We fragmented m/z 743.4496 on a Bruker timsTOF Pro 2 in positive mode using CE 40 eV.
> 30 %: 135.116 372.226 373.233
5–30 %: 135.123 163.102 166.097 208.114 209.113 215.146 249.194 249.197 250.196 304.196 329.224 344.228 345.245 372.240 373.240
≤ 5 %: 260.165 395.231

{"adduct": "[2M+H]+", "formula": "C21H29N3O3", "fragments": "249.197 C15H25N2O+, 166.097 C8H12N3O+, 135.116 C10H15+", "smiles": "O=C(NCc1ccco1)N1CCN(C(=O)C23CC4CC(CC(C4)C2)C3)CC1"}
